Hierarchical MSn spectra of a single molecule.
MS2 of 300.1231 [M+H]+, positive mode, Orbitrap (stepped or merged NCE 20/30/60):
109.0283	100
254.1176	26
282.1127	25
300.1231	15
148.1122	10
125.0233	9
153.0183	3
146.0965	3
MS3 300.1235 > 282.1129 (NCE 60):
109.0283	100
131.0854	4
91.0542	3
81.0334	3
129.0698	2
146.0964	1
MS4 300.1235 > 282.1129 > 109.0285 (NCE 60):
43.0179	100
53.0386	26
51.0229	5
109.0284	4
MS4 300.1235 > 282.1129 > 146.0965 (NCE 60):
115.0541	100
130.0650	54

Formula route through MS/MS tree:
C17H18NO4+ -(H2O)-> C17H16NO3+ -(C11H11NO)-> C6H5O2+
C17H18NO4+ -(H2O)-> C17H16NO3+ -(C7H4O3)-> C10H12N+
FORMULA	C17H17NO4
SMILES	O=C(O)Cc1occc1C(=O)N1CCc2ccccc2CC1
